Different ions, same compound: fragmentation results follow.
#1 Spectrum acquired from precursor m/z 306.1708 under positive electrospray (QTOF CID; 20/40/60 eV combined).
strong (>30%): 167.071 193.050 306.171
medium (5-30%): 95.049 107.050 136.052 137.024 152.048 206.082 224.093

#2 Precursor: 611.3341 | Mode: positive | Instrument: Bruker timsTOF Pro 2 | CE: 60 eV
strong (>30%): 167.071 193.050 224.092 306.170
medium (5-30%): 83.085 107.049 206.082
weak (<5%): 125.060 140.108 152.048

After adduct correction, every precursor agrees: 305.1635 from 306.1708 as [M+H]+, 305.1634 from 611.3341 as [2M+H]+.
1. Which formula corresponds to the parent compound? C17H23NO4
2. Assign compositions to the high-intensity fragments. from the [M+H]+ precursor, 224.093 C11H14NO4+; 193.050 C10H9O4+; 167.071 C9H11O3+; 107.050 C7H7O+; 95.049 C6H7O+
3. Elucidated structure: C1COc2c(OC)cc(C(=O)N(C)C3CCCCC3)cc2O1
